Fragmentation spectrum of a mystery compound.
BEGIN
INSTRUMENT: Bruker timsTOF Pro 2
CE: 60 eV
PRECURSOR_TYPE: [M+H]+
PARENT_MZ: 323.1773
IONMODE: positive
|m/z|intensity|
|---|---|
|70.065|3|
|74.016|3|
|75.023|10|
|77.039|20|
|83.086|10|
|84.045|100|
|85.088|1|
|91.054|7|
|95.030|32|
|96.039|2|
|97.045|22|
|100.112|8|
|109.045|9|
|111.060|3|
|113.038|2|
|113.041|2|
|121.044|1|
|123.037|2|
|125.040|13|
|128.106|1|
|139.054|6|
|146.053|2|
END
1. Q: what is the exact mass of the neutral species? 322.1693
2. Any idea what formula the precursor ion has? C17H24FN2O3+
3. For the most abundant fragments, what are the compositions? 125.040 C7H6FO+, 109.045 C7H6F+, 97.045 C6H6F+, 95.030 C6H4F+, 84.045 C4H6NO+, 83.086 C6H11+, 77.039 C6H5+, 75.023 C6H3+
4. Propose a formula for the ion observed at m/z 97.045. C6H6F+
5. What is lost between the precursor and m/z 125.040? C10H18N2O2
6. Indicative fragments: 109.045 = fluorobenzyl, 77.039 = phenyl
7. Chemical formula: C17H23FN2O3
8. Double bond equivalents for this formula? 7
9. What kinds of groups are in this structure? amide, lactam, benzene ring, aryl fluoride
10. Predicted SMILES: CC(C)(C)C(COc1ccccc1F)NC(=O)C1CCC(=O)N1
